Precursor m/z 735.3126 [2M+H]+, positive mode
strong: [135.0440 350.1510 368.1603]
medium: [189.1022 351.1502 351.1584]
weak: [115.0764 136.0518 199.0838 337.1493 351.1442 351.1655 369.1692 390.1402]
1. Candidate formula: C20H21N3O4
2. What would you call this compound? N-[(1,3-dioxaindan-5-yl)methyl]-2-{[2-(2-oxopyrrolidin-1-yl)phenyl]amino}acetamide
3. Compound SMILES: O=C(CNc1ccccc1N1CCCC1=O)NCc1ccc2c(c1)OCO2
4. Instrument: Bruker timsTOF Pro 2
5. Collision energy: 20/40/60 eV combined
6. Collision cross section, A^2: 259.0
